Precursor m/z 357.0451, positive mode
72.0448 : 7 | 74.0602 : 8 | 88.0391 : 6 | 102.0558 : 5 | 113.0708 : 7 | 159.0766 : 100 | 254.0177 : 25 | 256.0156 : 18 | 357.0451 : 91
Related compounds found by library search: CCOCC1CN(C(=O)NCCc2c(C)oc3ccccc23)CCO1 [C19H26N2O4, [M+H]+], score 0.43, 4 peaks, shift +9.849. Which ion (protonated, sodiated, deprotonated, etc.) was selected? [M+H]+. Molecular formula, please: C14H17BrN2O4. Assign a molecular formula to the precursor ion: C14H18BrN2O4+. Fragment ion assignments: 254.0177 C11H13BrNO+, 159.0766 C6H11N2O3+, 113.0708 C5H9N2O+, 74.0602 C3H8NO+, 72.0448 C3H6NO+. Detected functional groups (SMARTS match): carboxylic acid; amide; tertiary amine; benzene ring; morpholine; aryl bromide. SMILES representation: O=C(O)CNC(=O)CN1CCOC(c2ccccc2Br)C1. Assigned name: 2-{2-[2-(2-bromophenyl)morpholin-4-yl]acetamido}acetic acid. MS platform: Bruker timsTOF Pro 2. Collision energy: 20 eV. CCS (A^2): 175.3.
